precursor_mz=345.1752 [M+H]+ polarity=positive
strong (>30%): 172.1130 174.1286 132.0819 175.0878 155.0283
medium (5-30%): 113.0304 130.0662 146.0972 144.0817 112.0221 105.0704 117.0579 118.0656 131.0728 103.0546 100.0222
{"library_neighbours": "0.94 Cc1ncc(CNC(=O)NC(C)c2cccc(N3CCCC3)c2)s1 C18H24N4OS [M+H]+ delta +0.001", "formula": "C18H24N4OS", "fragments": "175.0878 C10H11N2O+, 174.1286 C12H16N+, 172.1130 C12H14N+, 155.0283 C6H7N2OS+, 132.0819 C9H10N+", "name": "3-[(4-methyl-1,3-thiazol-5-yl)methyl]-1-{1-[3-(pyrrolidin-1-yl)phenyl]ethyl}urea", "smiles": "Cc1ncsc1CNC(=O)NC(C)c1cccc(N2CCCC2)c1", "instrument": "Bruker timsTOF Pro 2", "collision_energy": "60 eV", "ccs": "173.4"}
